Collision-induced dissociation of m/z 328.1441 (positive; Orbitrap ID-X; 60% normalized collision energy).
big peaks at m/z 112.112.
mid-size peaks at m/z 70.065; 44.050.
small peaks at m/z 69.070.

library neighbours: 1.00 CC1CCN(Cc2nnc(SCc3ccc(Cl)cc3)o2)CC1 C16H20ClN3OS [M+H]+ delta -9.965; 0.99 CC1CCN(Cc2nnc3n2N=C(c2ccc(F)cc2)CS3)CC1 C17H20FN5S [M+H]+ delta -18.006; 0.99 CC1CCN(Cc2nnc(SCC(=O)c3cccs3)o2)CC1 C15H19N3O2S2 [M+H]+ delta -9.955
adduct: [M+H]+
formula: C13H21N5O3S
precursor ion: C13H22N5O3S+
fragments: 112.112 C7H14N+, 70.065 C4H8N+, 44.050 C2H6N+
groups: amide; imide; tertiary amine; urea; thioether; piperidine
name: N-methyl-N'-[({5-[(4-methyl-1-piperidinyl)methyl]-1,3,4-oxadiazol-2-yl}sulfanyl)acetyl]urea
smiles: CNC(=O)NC(=O)CSc1nnc(CN2CCC(C)CC2)o1
